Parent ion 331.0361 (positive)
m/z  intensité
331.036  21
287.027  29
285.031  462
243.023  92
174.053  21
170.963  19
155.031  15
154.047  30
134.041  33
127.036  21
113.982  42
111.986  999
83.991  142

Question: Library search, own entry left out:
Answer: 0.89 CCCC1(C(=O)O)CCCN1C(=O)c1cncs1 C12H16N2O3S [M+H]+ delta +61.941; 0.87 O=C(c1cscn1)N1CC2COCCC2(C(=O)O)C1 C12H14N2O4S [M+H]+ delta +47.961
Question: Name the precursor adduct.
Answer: [M+H]+
Question: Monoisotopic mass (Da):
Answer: 330.0286
Question: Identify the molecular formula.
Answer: C13H9F3N2O3S
Question: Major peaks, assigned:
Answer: 285.031 C12H8F3N2OS+; 83.991 C3H2NS+
Question: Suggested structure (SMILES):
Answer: O=C(NC(C(=O)O)c1ccccc1C(F)(F)F)c1cscn1
Question: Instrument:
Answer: Bruker timsTOF Pro 2
Question: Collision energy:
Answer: stepped 20/40/60 eV
Question: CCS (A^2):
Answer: 162.0
